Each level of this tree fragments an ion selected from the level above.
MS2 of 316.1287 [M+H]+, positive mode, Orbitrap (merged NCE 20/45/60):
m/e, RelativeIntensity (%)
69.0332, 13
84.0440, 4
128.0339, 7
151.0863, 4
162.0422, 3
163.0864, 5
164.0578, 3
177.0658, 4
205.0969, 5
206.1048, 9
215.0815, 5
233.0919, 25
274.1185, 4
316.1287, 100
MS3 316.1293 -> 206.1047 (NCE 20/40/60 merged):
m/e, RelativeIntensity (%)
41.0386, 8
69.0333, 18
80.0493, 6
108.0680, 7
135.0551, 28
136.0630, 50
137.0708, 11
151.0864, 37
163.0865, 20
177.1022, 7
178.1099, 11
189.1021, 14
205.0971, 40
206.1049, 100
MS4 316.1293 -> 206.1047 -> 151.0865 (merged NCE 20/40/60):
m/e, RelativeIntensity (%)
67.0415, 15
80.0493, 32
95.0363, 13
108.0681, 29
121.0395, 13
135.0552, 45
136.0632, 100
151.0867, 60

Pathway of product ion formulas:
C16H18N3O4+ -(C5H4NO2)-> C11H14N2O2+ -(C3H3O)-> C8H11N2O+
Determine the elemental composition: C16H17N3O4. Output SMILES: COc1cc(NC(=O)c2cc(C)on2)ccc1N1CCCC1=O.
